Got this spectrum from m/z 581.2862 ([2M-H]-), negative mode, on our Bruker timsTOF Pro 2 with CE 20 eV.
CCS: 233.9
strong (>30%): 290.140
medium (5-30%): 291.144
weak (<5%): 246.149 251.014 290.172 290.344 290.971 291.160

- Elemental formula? C16H21NO4
- Interpreted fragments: 290.140 C16H20NO4-
- Name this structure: rac-2-methyl-5-[(2R,3R)-3-(propan-2-yl)oxolane-2-amido]benzoic acid
- Tentative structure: Cc1ccc(NC(=O)C2OCCC2C(C)C)cc1C(=O)O
